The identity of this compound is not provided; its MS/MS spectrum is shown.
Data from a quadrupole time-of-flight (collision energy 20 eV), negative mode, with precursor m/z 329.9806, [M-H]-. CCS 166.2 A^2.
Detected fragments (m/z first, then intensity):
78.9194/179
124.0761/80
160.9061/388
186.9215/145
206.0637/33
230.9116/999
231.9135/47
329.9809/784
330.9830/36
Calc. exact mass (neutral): 330.9878
Give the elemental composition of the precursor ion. C12H13BrNO3S-
Main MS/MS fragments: 230.9116 C7H4BrO2S-, 160.9061 C4H2BrS-, 78.9194 Br-
Peak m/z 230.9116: C7H4BrO2S-
Which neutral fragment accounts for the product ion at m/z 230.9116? C5H9NO
Diagnostic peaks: 78.9194 = bromide
Formula: C12H14BrNO3S
IHD? 6
Substructures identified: carboxylic acid, amide, thiophene, aryl bromide
Inferred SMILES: CC1CC1C(=O)NC(Cc1sccc1Br)C(=O)O
Compound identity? (2S)-3-(3-bromothiophen-2-yl)-2-[(2-methylcyclopropyl)formamido]propanoic acid
